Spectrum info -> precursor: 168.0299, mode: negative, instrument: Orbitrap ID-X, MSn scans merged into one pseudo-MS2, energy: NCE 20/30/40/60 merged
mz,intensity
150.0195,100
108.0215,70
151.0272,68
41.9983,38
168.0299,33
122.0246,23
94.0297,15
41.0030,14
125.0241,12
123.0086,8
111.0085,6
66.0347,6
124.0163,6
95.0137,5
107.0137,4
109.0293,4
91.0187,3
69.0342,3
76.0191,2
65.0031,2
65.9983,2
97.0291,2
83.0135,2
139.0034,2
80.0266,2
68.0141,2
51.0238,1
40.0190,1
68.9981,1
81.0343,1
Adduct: [M-H]-
Formula: C7H7NO4
Smiles: O=C(NO)c1ccc(O)c(O)c1
Name: Didox
